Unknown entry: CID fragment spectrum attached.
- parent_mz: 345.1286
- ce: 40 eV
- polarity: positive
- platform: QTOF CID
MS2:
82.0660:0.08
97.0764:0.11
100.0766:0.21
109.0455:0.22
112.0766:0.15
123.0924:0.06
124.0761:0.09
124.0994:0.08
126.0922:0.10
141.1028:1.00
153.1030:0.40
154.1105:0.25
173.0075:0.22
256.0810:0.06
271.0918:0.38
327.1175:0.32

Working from [M+H]+: M = 345.1286 - 1.0073 = 344.1213 Da.
83 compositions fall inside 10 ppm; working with C15H21FN2O4S (+2.1 ppm; RDBE 6).
The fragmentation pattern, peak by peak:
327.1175 C15H20FN2O3S+, loss of water (H2O)
271.0918 C12H16FN2O2S+, loss of C3H6O2 (methyl acetate or propionic acid)
173.0075 C7H6FO2S+, loss of C8H16N2O2
154.1105 C8H14N2O+, loss of C7H8FO3S
141.1028 C7H13N2O+, loss of C8H9FO3S
109.0455 C7H6F+, loss of C8H16N2O4S; fluorobenzyl
100.0766 C5H10NO+, loss of C10H12FNO3S; methylene-morpholinium
The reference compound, C1COCC2(CO)CN(S(=O)(=O)c3ccc(F)cc3C)CCN12, has the formula C15H21FN2O4S.
